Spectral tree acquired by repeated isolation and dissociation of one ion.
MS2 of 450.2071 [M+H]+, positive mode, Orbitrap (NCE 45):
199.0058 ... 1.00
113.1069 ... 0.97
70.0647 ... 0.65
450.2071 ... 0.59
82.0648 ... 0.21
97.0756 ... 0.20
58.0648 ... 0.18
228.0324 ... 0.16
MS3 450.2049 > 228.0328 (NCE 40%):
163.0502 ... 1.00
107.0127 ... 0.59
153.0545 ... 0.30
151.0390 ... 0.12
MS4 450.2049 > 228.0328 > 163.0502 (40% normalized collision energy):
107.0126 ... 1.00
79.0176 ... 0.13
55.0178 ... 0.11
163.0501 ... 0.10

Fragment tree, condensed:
C22H32N3O5S+ -(C13H22N2O)-> C9H10NO4S+
Q: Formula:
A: C22H31N3O5S
Q: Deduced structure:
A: C(#CCOC1CCN(S(=O)(=O)c2ccc3c(c2)OCCO3)CC1)CN1CCN(C)CC1
